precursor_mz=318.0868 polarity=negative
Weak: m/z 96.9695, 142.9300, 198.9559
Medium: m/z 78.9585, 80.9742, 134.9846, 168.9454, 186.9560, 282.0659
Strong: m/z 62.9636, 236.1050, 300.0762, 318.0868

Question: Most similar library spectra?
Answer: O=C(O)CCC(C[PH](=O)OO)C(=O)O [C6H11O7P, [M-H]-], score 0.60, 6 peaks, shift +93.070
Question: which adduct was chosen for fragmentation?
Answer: [M-H]-
Question: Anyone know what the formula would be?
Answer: C9H23NO7P2
Question: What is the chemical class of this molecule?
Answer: Bisphosphonates
Question: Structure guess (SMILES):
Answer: CCCCCN(C)CCC(O)(P(=O)(O)O)P(=O)(O)O
Question: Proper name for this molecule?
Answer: Ibandronic Acid
Question: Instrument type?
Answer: Orbitrap ID-X
Question: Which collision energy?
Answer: merged NCE 20/30/60
